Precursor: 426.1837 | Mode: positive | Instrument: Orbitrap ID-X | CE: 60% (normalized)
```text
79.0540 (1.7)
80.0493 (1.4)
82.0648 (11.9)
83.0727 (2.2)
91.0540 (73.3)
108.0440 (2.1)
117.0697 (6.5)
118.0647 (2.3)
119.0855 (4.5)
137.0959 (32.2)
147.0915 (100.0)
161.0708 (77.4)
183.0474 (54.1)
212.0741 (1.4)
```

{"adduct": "[M+H]+", "formula": "C23H27N3O3S", "diagnostic_ions": "91.0540 = benzyl/tropylium", "groups": "sulfonamide; benzene ring; piperidine; pyrimidine", "smiles": "CCCc1ccc(S(=O)(=O)N2CCC(n3cnc4c(C)cccc4c3=O)CC2)cc1", "name": "8-METHYL-3-[1-(4-PROPYLBENZENESULFONYL)PIPERIDIN-4-YL]-3,4-DIHYDROQUINAZOLIN-4-ONE"}
